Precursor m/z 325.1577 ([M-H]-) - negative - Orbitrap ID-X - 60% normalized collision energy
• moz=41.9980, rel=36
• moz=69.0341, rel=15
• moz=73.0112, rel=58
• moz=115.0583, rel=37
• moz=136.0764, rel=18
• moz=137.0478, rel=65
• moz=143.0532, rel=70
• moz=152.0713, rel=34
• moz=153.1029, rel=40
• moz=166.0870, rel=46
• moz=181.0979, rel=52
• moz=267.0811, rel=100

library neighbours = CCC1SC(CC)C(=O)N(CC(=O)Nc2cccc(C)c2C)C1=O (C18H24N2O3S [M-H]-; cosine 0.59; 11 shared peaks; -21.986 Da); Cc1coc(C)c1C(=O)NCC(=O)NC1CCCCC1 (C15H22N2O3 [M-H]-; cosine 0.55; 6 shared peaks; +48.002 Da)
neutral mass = 326.1664
formula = C16H26N2O3S
name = N-cyclohexyl-2-(2,6-diethyl-3,5-dioxothiomorpholin-4-yl)acetamide
smiles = CCC1SC(CC)C(=O)N(CC(=O)NC2CCCCC2)C1=O
